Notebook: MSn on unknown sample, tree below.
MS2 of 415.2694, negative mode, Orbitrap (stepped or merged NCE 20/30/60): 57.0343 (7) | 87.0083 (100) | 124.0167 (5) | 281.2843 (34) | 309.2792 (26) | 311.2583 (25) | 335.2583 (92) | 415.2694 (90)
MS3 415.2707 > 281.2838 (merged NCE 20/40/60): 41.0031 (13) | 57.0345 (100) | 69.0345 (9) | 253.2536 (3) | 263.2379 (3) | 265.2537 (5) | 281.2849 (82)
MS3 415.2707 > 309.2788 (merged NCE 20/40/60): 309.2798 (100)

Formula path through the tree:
C22H39O7- -(C3H2O6)-> C19H37O-
C22H39O7- -(C2H2O5)-> C20H37O2-
Question: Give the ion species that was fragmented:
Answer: [M-H]-
Question: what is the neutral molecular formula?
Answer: C22H40O7
Question: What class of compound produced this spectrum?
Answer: Carboxylic acids and derivatives
Question: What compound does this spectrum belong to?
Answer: Agaric acid
Question: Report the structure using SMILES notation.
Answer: CCCCCCCCCCCCCCCCC(C(=O)O)C(O)(CC(=O)O)C(=O)O
Question: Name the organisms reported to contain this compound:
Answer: Ischnoderma benzoinum
